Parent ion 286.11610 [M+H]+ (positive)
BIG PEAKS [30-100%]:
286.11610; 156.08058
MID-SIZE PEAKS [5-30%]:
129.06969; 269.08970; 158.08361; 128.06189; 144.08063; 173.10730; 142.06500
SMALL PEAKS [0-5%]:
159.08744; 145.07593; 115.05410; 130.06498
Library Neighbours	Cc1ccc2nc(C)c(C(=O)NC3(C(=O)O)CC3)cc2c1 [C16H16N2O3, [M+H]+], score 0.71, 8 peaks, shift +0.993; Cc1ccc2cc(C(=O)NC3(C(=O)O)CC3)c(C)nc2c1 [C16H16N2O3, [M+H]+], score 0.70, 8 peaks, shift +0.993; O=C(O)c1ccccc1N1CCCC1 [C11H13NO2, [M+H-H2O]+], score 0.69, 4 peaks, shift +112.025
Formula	C13H14F3N3O
Smiles	Nc1cc2c(cc1N)C1CC2CN(C(=O)C(F)(F)F)C1
Instrument	Orbitrap ID-X, MSn scans merged into one pseudo-MS2
Collision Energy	stepped or merged NCE 15/20/40/45/60
